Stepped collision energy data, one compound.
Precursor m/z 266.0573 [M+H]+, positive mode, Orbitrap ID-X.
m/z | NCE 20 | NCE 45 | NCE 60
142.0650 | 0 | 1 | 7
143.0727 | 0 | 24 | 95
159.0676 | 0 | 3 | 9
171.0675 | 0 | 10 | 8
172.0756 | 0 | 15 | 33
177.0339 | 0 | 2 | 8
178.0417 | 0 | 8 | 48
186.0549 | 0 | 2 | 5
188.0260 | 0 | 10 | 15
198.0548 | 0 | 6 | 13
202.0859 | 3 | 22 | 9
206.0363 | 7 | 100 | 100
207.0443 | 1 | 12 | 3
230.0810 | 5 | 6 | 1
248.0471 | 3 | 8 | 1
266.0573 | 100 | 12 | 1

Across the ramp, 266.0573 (C13H13ClNO3+) is the base peak at the low end and 206.0363 (C11H9ClNO+) at the high end.
{"fragments": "207.0443 C11H10ClNO+; 206.0363 C11H9ClNO+; 202.0859 C12H12NO2+; 198.0548 C12H8NO2+; 188.0260 C11H7ClN+; 178.0417 C10H9ClN+; 172.0756 C11H10NO+; 171.0675 C11H9NO+", "formula": "C13H12ClNO3", "smiles": "c1ccc2c(Cl)c(C(O)C(=O)OC)c(C)nc2c1"}
